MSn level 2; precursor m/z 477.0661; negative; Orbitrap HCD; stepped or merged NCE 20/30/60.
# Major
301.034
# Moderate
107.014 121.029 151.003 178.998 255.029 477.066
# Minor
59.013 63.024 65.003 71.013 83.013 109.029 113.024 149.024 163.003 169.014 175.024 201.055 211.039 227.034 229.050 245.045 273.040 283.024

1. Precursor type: [M-H]-
2. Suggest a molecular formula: C21H18O13
3. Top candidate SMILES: O=C(O)C1OC(Oc2c(-c3ccc(O)c(O)c3)oc3cc(O)cc(O)c3c2=O)C(O)C(O)C1O
4. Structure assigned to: quercetin 3-O-glucuronide
5. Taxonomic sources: Vitis vinifera, Betula pendula, Reynoutria japonica, among others
